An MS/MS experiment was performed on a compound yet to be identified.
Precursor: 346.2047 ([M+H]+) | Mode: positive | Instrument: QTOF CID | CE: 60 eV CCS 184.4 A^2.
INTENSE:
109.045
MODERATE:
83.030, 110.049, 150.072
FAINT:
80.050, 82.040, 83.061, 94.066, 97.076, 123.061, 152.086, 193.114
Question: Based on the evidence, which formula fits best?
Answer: C18H24FN5O
Question: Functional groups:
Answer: lactam; tertiary amine; benzene ring; piperazine; aryl fluoride
Question: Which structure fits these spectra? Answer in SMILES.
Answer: CC(C)(C)n1cc(CN2CCN(Cc3cccc(F)c3)C(=O)C2)nn1
